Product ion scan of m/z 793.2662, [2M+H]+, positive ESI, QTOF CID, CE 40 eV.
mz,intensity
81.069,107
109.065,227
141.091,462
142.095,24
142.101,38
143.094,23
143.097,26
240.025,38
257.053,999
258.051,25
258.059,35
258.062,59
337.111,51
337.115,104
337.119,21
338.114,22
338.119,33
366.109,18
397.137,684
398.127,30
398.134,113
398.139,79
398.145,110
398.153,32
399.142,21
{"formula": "C19H19F3N2O4", "fragments": "397.137 C19H20F3N2O4+; 257.053 C11H8F3N2O2+; 141.091 C8H13O2+", "groups": "ester, amide, methoxy, benzene ring, trifluoromethyl", "smiles": "C1CC(C(=O)OC)CCC1NC(=O)c1cc(-c2ccccc2C(F)(F)F)on1"}
